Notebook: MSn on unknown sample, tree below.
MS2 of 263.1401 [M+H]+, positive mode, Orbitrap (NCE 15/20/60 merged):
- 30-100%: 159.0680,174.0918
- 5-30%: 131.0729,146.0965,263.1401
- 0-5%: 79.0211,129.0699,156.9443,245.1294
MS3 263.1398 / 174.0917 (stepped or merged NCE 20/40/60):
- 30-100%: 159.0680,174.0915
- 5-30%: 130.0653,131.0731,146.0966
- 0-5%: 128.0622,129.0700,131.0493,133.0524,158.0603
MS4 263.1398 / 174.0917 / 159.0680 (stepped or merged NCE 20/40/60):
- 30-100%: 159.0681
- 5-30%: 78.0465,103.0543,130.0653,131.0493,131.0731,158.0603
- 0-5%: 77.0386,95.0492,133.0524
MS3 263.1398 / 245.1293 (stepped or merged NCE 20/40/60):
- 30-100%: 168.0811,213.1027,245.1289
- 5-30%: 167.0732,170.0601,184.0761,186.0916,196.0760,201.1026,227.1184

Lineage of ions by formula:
C14H19N2O3+, minus C3H7NO2 gives C11H12NO+, minus CH3 gives C10H9NO+
C14H19N2O3+, minus H2O gives C14H17N2O2+
FORMULA	C14H18N2O3
NAME	SPR inhibitor 3
SMILES	N(CCc1c(C)[nH]c2ccc(O)cc12)C(=O)COC
